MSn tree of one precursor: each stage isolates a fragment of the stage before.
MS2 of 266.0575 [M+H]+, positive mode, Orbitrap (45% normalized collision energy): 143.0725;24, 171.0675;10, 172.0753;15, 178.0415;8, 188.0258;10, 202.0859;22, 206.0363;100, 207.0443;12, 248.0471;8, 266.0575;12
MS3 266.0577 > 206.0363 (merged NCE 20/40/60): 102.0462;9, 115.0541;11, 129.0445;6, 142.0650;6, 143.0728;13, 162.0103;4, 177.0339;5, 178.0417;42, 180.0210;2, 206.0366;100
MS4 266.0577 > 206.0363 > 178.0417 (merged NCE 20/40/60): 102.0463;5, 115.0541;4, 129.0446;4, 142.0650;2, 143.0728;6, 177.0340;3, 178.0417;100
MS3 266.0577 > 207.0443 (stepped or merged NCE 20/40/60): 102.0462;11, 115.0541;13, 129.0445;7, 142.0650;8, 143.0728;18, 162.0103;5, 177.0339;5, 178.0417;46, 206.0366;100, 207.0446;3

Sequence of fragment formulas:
C13H13ClNO3+ -(C2H4O2)-> C11H9ClNO+ -(CO)-> C10H9ClN+
C13H13ClNO3+ -(C2H3O2)-> C11H10ClNO+
Predicted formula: C13H12ClNO3
Elucidated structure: COC(=O)C(O)c1c(C)nc2ccccc2c1Cl
